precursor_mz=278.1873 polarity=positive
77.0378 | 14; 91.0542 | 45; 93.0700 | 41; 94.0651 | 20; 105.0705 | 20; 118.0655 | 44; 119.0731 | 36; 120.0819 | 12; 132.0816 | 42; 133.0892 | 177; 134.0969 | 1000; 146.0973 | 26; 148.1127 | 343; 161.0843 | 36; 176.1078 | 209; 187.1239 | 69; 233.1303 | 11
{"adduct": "[M+H]+", "candidate_formulas": "C12H24FN3O3 (-0.5 ppm), C8H23N9S (+1.1 ppm), C15H23N3O2 (+3.6 ppm), C10H24ClN7 (+6.7 ppm), C8H20FN9O (+9.2 ppm); 9 CHNOPSFCl formulas within 10 ppm", "formula": "C15H23N3O2", "smiles": "CCNC(=O)CNC(=O)CCc1cccc(N(C)C)c1", "instrument": "Bruker timsTOF Pro 2", "collision_energy": "40 eV", "ccs": "162.5"}
